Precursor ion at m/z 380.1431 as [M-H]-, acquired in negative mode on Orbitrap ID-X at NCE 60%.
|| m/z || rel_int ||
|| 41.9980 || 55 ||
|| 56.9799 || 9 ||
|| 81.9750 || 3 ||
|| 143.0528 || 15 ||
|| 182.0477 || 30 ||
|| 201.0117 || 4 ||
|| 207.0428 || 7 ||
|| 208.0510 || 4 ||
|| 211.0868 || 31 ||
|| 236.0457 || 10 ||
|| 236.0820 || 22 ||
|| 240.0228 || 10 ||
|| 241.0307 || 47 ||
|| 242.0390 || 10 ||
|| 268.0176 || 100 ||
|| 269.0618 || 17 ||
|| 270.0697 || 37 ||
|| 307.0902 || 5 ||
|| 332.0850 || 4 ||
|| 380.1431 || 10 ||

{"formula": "C21H23N3O2S", "smiles": "CCN1C(=O)c2cccnc2Sc2cc(NC(=O)C3CCCCC3)ccc21", "name": "N-(6-ETHYL-5-OXO-5,6-DIHYDROPYRIDO[2,3-B][1,5]BENZOTHIAZEPIN-9-YL)CYCLOHEXANECARBOXAMIDE"}
